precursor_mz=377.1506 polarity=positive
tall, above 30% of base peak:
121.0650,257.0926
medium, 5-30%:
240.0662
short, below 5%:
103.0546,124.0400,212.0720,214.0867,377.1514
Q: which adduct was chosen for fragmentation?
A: [M+H]+
Q: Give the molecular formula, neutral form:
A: C22H20N2O4
Q: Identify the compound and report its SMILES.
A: O=C(NC1CCCc2occc21)c1occc1CN1C(=O)Cc2ccccc21
Q: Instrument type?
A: Bruker timsTOF Pro 2
Q: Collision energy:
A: 20 eV
Q: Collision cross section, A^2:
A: 190.8
